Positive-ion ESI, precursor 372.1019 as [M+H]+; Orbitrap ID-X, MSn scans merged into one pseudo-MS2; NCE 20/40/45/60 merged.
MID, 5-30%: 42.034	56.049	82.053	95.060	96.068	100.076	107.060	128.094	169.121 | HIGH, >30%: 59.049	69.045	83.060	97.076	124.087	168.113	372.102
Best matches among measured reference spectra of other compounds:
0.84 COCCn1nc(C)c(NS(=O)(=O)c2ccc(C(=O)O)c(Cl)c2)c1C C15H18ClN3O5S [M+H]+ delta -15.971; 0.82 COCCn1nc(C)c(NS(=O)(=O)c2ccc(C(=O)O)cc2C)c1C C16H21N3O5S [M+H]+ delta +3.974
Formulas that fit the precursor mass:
C15H18FN3O5S (-1.3 ppm), C19H13N7S (-1.9 ppm), C15H15F6NO3 (-2.7 ppm), C7H18Cl2F3N9O (-4.6 ppm), C16H14FN7OS (-4.9 ppm); 61 CHNOPSFCl formulas within 5 ppm
Molecular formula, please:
C15H18FN3O5S
Compound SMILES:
c1(C(=O)O)ccc(S(=O)(=O)Nc2c(C)nn(CCOC)c2C)cc1F
